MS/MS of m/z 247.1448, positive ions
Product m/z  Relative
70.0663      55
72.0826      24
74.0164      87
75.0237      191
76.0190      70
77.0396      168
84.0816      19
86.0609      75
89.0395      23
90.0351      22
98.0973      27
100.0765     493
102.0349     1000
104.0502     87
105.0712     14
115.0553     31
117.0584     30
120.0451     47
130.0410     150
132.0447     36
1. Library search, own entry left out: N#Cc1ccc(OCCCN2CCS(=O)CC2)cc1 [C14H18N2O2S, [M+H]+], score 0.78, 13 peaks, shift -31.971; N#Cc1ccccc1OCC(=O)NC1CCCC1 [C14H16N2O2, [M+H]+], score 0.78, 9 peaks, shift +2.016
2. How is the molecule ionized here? [M+H]+
3. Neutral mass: 246.1368
4. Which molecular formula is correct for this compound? C14H18N2O2
5. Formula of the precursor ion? C14H19N2O2+
6. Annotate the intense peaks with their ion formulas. 130.0410 C9H6O+; 104.0502 C7H6N+; 102.0349 C7H4N+; 100.0765 C5H10NO+; 86.0609 C4H8NO+; 77.0396 C6H5+; 75.0237 C6H3+; 74.0164 C6H2+
7. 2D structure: N#Cc1ccc(OCCCN2CCOCC2)cc1
8. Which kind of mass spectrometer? Bruker timsTOF Pro 2
9. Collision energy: 60 eV
10. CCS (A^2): 162.3
